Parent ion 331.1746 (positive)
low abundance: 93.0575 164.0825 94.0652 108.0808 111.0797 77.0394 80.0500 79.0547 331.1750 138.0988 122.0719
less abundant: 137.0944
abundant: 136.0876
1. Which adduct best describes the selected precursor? [M+H]+
2. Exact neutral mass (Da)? 330.1667
3. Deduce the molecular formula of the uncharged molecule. C15H21F3N4O
4. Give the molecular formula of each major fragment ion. 164.0825 C8H10N3O+
5. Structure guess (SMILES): Cn1nnc2c1C(C(=O)NCC1(C(F)(F)F)CCCC1)CCC2
6. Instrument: Bruker timsTOF Pro 2
7. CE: 60 eV
8. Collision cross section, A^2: 175.3
